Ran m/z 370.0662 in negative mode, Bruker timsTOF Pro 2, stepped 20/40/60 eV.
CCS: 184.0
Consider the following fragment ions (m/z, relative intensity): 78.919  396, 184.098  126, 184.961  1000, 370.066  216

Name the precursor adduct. [M-H]-
Predicted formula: C16H22BrNO4
Structure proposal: Cc1ccc(OC(C)C(=O)NC(CC(C)C)C(=O)O)c(Br)c1
